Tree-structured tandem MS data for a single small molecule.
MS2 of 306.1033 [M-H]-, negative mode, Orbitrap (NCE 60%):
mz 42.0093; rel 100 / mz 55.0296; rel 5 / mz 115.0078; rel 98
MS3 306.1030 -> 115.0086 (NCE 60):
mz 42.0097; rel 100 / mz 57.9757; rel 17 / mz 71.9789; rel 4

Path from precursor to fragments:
C13H16N5O2S- -(C11H13NO2)-> C2H3N4S-
1. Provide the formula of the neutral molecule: C13H17N5O2S
2. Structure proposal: CCOc1ccc(NC(=O)C(C)Sc2nnnn2C)cc1
3. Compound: N-(4-ethoxyphenyl)-2-[(1-methyl-1H-tetrazol-5-yl)thio]propanamide
